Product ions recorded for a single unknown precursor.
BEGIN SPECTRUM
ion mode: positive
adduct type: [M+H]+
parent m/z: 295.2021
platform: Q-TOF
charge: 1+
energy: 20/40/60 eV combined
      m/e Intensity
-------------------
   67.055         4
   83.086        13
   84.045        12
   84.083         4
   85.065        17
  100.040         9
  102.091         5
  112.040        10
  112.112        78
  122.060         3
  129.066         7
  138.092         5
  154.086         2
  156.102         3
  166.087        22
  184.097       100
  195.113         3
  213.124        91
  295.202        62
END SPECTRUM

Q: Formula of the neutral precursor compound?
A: C16H26N2O3
Q: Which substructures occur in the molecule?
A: amide; lactam
Q: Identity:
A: 1-cyclohexyl-5-oxo-N-[(oxolan-2-yl)methyl]pyrrolidine-3-carboxamide
Q: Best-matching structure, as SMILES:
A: O=C(NCC1CCCO1)C1CC(=O)N(C2CCCCC2)C1
